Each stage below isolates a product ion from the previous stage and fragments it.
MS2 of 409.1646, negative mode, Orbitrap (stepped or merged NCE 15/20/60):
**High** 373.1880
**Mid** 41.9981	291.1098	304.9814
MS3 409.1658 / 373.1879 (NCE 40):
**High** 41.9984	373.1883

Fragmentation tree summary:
C19H26ClN4O4-, minus ClH gives C19H25N4O4-
How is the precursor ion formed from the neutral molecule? [M+Cl]-
Suggest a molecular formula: C19H26N4O4
Resolved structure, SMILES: CC1(C)NC(=O)N(CC(=O)NC2CCN(c3ccccc3OC)CC2)C1=O
